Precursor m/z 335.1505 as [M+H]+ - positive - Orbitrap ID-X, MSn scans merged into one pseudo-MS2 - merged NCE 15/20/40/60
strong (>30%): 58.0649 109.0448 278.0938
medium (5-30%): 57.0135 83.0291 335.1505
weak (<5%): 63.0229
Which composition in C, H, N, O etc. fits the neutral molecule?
C16H19FN4O3
Main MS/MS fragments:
278.0938 C13H13FN3O3+, 109.0448 C7H6F+, 58.0649 C3H8N+
Double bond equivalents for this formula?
9
Substructures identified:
amide, primary amine, benzene ring, pyrimidine, aryl fluoride
Can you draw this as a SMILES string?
Cn1c(C(C)(C)N)nc(C(=O)NCc2ccc(F)cc2)c(O)c1=O
